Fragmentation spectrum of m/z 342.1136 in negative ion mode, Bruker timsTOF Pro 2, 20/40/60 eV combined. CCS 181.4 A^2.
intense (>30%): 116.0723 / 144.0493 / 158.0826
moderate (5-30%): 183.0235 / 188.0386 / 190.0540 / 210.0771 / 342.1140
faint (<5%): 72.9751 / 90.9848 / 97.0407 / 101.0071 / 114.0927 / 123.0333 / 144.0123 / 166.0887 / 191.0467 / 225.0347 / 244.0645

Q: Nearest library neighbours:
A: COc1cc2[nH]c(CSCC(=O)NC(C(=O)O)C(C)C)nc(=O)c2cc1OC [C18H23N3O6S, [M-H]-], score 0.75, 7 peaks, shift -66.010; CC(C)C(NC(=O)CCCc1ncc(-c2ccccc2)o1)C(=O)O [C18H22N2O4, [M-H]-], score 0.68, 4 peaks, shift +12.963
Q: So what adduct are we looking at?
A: [M-H]-
Q: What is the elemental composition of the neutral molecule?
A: C14H21N3O5S
Q: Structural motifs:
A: carboxylic acid, amide, thioether
Q: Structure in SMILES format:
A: Cc1cc(NC(=O)C(C)SCC(=O)NC(C(=O)O)C(C)C)no1
Q: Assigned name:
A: (2S)-3-methyl-2-[2-({1-[(5-methyl-1,2-oxazol-3-yl)carbamoyl]ethyl}sulfanyl)acetamido]butanoic acid
